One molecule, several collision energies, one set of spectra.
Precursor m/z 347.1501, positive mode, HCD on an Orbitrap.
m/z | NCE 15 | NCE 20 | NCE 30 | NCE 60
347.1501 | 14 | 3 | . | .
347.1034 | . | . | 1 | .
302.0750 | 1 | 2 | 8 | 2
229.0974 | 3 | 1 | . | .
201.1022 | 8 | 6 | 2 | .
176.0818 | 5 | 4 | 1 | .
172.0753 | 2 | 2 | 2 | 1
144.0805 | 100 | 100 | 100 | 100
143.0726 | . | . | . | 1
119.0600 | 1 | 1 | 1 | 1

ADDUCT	[M+H]+
FRAGMENTS	144.0805 C10H10N+
FORMULA	C20H18N4O2
SMILES	Cn1cc(CC(=O)NCc2nc(-c3ccccc3)no2)c2ccccc21
